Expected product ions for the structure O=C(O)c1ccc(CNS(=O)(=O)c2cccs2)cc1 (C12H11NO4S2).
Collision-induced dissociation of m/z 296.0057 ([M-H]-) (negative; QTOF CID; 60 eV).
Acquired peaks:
Product m/z = 77.966; 82.997; 161.969; 102.035; 121.029
RelativeIntensity = 1.00; 0.51; 0.26; 0.22; 0.03
ion = NO2S-; C4H3S-; C4H4NO2S2-; C7H4N-; C7H5O2-
Ion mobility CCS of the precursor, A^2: 165.2
